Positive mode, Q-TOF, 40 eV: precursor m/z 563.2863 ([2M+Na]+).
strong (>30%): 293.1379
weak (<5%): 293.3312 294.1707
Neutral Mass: 270.1481
Formula: C15H18N4O
Fragments: 293.1379 C15H18N4NaO+
